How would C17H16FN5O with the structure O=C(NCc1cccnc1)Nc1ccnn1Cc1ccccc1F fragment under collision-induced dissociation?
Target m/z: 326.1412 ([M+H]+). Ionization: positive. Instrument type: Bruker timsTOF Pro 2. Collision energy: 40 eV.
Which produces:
(83.0292, 3);(92.0503, 5);(93.0577, 8);(96.0561, 4);(109.0455, 100);(135.0561, 52);(192.0934, 3)
